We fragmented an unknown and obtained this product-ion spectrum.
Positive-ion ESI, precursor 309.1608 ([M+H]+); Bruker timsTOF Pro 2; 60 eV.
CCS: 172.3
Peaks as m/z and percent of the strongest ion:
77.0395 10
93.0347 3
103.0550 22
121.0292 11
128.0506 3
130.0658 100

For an [M+H]+ ion, the uncharged species has mass 309.1608 - 1.0073 = 308.1535 Da.
Q: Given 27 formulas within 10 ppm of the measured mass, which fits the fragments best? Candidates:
C16H21FN2O3 -0.3 ppm, 100%
C19H20N2O2 +3.4 ppm, 100%
C16H24N2O2S -7.5 ppm, 100%
Equal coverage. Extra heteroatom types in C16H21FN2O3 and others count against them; C19H20N2O2 stands (+3.4 ppm, RDBE 11).
Interpretation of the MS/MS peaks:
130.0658 C9H8N+, loss of C10H13NO2
128.0506 C9H6N+, loss of C10H15NO2
121.0292 C7H5O2+, loss of C12H16N2
103.0550 C8H7+, loss of C11H14N2O2
77.0395 C6H5+, loss of C13H16N2O2; phenyl
Substructures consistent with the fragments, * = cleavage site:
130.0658 *Cc1cccc2[nH]ccc12
128.0506 *Cc1cccc2[nH]ccc12
121.0292 *Oc1ccccc1C(*)=O
77.0395 *c1ccccc1*
Formula C19H20N2O2 - structure CCOc1ccccc1C(=O)N(C)Cc1cccc2[nH]ccc12.
